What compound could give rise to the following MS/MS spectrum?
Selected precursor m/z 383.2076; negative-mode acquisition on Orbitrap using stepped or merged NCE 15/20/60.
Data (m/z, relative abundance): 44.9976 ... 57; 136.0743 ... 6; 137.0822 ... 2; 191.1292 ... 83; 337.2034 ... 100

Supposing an [M+HCOO]- ion, M works out to 383.2076 - 44.9982 = 338.2094 Da.
Elemental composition C20H26N4O (-3.7 ppm, RDBE 10), picked from 14 formulas within 5 ppm.
Candidate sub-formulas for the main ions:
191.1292 C10H15N4-, loss of C11H12O3
136.0743 C6H8N4-, loss of C15H19O3
These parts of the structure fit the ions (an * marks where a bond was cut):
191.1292 *Nc1c(C)nc(N2CCCC2)nc1C
These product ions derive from Cc1nc(N2CCCC2)nc(C)c1NC(=O)CCCc1ccccc1, molecular formula C20H26N4O.
